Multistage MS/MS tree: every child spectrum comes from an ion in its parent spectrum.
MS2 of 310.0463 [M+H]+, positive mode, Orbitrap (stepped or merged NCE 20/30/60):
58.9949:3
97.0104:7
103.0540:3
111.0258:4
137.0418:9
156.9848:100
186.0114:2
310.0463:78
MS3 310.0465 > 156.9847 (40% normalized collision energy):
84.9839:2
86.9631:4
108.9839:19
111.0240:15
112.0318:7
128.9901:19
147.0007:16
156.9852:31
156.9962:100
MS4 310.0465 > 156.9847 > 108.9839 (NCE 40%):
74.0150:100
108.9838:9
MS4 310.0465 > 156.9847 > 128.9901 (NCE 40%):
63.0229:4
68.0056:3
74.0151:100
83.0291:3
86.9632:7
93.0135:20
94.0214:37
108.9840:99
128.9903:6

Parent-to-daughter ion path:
C15H14ClFNOS+ -(C8H11NS)-> C7H3ClFO+ -(CHFO)-> C6H2Cl+
C15H14ClFNOS+ -(C8H11NS)-> C7H3ClFO+ -(CO)-> C6H3ClF+
formula: C15H13ClFNOS
smiles: s1cccc1C1CCN(C(=O)c2ccc(F)cc2Cl)C1
